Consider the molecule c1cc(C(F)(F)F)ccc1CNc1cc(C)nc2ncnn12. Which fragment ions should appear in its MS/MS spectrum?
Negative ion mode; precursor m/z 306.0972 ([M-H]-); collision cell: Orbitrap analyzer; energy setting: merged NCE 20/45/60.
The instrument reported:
- major, over 30%: 306.0972
- moderate, 5 to 30%: 66.0092; 120.0436; 133.0515; 147.0545
- minor, up to 5%: 92.0249; 106.0406; 107.0359; 132.0311; 145.0265
